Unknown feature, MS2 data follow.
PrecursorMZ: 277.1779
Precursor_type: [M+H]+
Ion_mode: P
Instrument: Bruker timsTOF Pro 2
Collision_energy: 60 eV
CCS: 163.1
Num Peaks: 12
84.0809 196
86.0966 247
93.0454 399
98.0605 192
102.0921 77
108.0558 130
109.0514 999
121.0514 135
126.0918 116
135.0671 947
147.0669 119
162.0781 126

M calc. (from [M+H]+): 277.1779 - 1.0073 = 276.1706 Da
10 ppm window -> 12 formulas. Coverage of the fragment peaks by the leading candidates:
C10H21FN6O2 -1.4 ppm, 22%
C13H20N6O +2.8 ppm, 100%
C12H24N2O5 +7.6 ppm, 86%
Most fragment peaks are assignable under C13H20N6O, so it is kept (+2.8 ppm, RDBE 7).
Product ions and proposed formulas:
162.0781 C7H8N5+, loss of C6H13NO
135.0671 C6H7N4+, loss of C7H14N2O
121.0514 C5H5N4+, loss of C8H16N2O
98.0605 C5H8NO+, loss of C8H13N5
93.0454 C5H5N2+, loss of C8H16N4O
86.0966 C5H12N+, loss of C8H9N5O
84.0809 C5H10N+, loss of C8H11N5O
Which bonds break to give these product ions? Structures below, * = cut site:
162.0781 *CNc1cc(C)nc2ncnn12
135.0671 *c1cc(C)nc2ncnn12
121.0514 *c1cc(*)n2ncnc2n1
86.0966 *CCN(C*)CC
Our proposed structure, CCN1CCOC(CNc2cc(C)nc3ncnn23)C1, matches the formula C13H20N6O.
